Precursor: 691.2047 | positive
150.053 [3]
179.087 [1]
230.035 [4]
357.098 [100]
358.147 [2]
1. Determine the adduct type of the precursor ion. [2M+Na]+
2. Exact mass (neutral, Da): 334.1077
3. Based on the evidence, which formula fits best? C15H15FN4O4
4. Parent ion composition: C30H30F2N8NaO8+
5. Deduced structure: O=C(O)CC1COCCN1C(=O)c1cnn(-c2ccc(F)cc2)n1
6. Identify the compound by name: 2-{4-[2-(4-fluorophenyl)-2H-1,2,3-triazole-4-carbonyl]morpholin-3-yl}acetic acid
7. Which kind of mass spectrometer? Bruker timsTOF Pro 2
8. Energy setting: 40 eV
9. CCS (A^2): 247.4
